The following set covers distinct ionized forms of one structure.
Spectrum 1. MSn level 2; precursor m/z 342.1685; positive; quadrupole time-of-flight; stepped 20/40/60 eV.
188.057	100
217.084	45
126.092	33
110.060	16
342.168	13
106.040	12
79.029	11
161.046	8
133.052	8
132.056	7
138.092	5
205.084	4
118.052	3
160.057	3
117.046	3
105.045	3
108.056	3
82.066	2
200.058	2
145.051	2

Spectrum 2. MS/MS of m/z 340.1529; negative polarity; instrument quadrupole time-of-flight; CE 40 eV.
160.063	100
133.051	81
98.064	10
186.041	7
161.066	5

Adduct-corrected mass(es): 341.1612 from 342.1685 as [M+H]+, 341.1602 from 340.1529 as [M-H]-.
What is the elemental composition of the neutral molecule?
C16H19N7O2
Note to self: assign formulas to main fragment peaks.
from the [M+H]+ precursor, 217.084 C9H9N6O+; 188.057 C8H6N5O+; 126.092 C7H12NO+; 110.060 C6H8NO+; 79.029 C4H3N2+
SMILES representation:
CCc1noc(CC)c1CNC(=O)Nc1cnn(-c2ncccn2)c1
